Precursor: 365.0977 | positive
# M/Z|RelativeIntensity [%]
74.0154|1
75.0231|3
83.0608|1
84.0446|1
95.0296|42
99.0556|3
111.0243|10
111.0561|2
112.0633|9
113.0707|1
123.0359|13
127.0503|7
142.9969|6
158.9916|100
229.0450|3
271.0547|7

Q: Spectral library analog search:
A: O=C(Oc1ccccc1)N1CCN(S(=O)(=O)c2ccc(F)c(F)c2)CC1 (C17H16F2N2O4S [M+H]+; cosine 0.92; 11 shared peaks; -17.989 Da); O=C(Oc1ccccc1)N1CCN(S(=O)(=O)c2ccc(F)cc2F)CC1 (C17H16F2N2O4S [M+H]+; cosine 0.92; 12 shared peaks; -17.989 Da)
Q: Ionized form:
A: [M+H]+
Q: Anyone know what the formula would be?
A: C17H17FN2O4S
Q: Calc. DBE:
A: 10
Q: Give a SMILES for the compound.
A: c1cccc(OC(=O)N2CCN(S(=O)(=O)c3ccccc3F)CC2)c1
Q: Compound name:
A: phenyl 4-(2-fluorobenzenesulfonyl)piperazine-1-carboxylate
Q: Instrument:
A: Bruker timsTOF Pro 2
Q: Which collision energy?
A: 40 eV
Q: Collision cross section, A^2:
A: 178.7
